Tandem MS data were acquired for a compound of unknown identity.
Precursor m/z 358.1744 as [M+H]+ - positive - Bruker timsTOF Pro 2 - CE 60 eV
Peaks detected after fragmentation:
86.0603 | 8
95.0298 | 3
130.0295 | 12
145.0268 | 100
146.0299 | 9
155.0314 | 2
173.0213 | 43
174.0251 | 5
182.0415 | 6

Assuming [M+H]+, what neutral mass results? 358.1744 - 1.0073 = 357.1671 Da.
Accurate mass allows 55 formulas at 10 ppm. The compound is C17H22F3N3O2 (+2.0 ppm, 7 rings plus double bonds).
Fragment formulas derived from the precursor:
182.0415 C9H6F2NO+, loss of C8H17FN2O
173.0213 C8H4F3O+, loss of C9H19N3O
145.0268 C7H4F3+, loss of C10H19N3O2
86.0603 C4H8NO+, loss of C13H15F3N2O
The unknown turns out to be 3-ethyl-3-methyl-1-{1-[2-(trifluoromethyl)benzoyl]piperidin-4-yl}urea; its formula is C17H22F3N3O2 and its SMILES is CCN(C)C(=O)NC1CCN(C(=O)c2ccccc2C(F)(F)F)CC1.
